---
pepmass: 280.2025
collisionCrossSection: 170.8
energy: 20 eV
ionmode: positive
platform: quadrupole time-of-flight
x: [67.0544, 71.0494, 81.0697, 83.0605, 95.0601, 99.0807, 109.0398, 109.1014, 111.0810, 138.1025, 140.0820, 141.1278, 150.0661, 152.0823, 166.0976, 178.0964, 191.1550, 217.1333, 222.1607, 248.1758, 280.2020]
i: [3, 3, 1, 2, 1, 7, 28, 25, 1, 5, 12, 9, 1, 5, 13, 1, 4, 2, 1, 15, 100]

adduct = [M+H]+
formula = C15H25N3O2
groups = amide; methoxy; pyrazole
smiles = c1cc(C(=O)N(C)C2CC(OC)C2(CC)CC)n(C)n1
